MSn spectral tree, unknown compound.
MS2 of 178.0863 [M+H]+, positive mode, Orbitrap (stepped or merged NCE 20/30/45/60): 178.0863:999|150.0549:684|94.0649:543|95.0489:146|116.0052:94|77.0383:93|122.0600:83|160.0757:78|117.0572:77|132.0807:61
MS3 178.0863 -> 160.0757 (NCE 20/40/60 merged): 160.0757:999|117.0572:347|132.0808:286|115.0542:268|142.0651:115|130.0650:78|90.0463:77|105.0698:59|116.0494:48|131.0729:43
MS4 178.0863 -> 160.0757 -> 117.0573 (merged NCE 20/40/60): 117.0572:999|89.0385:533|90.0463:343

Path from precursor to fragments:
C10H12NO2+ -(H2O)-> C10H10NO+ -(C2H3O)-> C8H7N+
1. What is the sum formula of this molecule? C10H11NO2
2. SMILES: O=C(O)c1cccc2c1CCCN2
